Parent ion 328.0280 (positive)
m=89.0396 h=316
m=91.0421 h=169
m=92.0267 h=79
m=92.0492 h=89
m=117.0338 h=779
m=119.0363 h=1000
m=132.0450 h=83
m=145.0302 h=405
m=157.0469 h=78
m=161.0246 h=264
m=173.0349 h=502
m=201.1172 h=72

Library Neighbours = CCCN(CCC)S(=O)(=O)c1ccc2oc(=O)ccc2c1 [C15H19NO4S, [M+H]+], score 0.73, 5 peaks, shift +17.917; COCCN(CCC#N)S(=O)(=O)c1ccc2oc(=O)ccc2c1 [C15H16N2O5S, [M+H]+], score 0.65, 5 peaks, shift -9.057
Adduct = [M+H-NH3]+
Candidate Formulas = C16H12N2O5S (+1.7 ppm), C9H14F6N2OS2 (+6.1 ppm), C6H17Cl2F2N6O2P (-6.7 ppm), C16H19Cl2O2P (-7.8 ppm); 127 CHNOPSFCl formulas within 10 ppm
Formula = C16H12N2O5S
Smiles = NC(=O)c1ccc(NS(=O)(=O)c2ccc3oc(=O)ccc3c2)cc1
Name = 4-(2-oxo-2H-chromene-6-sulfonamido)benzamide
Instrument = Bruker timsTOF Pro 2
Collision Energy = 40 eV
Ccs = 188.8
